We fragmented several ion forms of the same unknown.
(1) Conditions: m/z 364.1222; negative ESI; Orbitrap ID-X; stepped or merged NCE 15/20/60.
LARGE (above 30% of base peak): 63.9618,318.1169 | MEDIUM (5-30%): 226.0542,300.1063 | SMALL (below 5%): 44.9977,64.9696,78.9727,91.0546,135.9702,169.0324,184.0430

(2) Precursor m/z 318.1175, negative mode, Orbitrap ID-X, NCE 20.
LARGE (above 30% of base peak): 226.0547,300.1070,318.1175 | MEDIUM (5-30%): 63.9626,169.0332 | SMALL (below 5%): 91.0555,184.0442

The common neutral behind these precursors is 319.1240 from 364.1222 as [M+HCOO]-, 319.1248 from 318.1175 as [M-H]-.
FORMULA	C17H21NO3S
FRAGMENTS	from the [M+HCOO]- precursor, 318.1169 C17H20NO3S-; 300.1063 C17H18NO2S-; 226.0542 C10H12NO3S-; 63.9618 O2S-
SMILES	Cc1cccc(CS(=O)(=O)NCC(O)Cc2ccccc2)c1
